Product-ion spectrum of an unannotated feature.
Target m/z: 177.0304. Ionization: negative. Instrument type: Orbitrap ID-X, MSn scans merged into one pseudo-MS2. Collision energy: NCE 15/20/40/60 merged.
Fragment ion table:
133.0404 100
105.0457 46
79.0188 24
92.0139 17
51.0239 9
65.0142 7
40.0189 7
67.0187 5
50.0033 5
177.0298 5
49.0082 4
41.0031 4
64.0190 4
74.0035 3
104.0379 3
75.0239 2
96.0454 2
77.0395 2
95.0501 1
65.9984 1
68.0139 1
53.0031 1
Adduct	[M-H]-
Neutral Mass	178.0378
Precursor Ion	C8H5N2O3-
Fragments	133.0404 C7H5N2O-, 105.0457 C6H5N2-, 67.0187 C4H3O-, 65.0142 C3HN2-, 51.0239 C4H3-
Formula	C8H6N2O3
Groups	carboxylic acid, furan, pyrazole
Smiles	O=C(O)c1cc(-c2ccco2)[nH]n1
